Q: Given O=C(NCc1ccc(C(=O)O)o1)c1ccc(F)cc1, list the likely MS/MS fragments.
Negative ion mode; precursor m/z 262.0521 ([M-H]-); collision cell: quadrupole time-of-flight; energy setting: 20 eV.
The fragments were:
218.063;100
203.039;67
203.035;11
162.039;25
138.037;45
CCS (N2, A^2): 164.3
